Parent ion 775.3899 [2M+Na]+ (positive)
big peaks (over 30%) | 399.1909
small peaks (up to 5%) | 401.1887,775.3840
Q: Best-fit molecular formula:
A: C21H24N6O
Q: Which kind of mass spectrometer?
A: Bruker timsTOF Pro 2
Q: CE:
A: 20/40/60 eV combined
Q: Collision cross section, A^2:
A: 275.9
